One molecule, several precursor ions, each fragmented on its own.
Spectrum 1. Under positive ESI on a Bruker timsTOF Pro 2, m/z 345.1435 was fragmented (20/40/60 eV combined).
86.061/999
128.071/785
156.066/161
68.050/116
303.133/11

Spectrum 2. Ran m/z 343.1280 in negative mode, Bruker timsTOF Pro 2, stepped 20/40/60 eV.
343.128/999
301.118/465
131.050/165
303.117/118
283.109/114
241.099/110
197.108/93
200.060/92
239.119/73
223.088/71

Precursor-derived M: 344.1362 from 345.1435 as [M+H]+; 344.1353 from 343.1280 as [M-H]-.
What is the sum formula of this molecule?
C16H19F3N2O3
Fragment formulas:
from the [M+H]+ precursor, 156.066 C7H10NO3+, 128.071 C6H10NO2+, 86.061 C4H8NO+, 68.050 C4H6N+
Enter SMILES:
CC(=O)N1CC(O)CC1C(=O)NC(c1cccc(C)c1)C(F)(F)F
